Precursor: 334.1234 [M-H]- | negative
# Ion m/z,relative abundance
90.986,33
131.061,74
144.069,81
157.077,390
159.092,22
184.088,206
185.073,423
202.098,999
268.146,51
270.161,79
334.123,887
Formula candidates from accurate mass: C16H21N3O3S (+0.9 ppm), C14H23F2N3S2 (+1.6 ppm), C18H22ClNO3 (+5.5 ppm); 57 CHNOPSFCl formulas within 10 ppm. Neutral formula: C16H21N3O3S. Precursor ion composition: C16H20N3O3S-. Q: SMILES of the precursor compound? Cc1cccc2[nH]c(CCC(=O)NCC3CCCS3(=O)=O)nc12. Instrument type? Bruker timsTOF Pro 2. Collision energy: 20/40/60 eV combined. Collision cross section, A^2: 172.8.
